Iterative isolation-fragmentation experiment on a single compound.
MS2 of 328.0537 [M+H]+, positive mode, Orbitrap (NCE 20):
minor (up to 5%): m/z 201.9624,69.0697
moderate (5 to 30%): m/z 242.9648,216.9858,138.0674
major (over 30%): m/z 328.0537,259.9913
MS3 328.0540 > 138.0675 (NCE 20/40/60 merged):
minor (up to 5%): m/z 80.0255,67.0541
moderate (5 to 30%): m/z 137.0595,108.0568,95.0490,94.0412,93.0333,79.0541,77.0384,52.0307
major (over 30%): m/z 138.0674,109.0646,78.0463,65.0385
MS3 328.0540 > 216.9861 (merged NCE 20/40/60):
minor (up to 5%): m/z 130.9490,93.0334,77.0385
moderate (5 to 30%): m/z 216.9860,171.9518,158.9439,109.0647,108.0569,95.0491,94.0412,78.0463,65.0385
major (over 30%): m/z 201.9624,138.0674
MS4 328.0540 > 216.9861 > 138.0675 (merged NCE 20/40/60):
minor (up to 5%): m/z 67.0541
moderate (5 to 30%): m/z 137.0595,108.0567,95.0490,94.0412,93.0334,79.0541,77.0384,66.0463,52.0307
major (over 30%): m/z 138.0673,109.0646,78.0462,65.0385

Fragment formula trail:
C14H19BrNO3+ -(C6H9BrNO)-> C8H10O2+
C14H19BrNO3+ -(C6H9NO)-> C8H10BrO2+ -(Br)-> C8H10O2+
Formula: C14H18BrNO3
Smiles: COc1cc(C(=O)NC2CCCC2)cc(OC)c1Br
Name: 4-bromo-N-cyclopentyl-3,5-dimethoxybenzamide
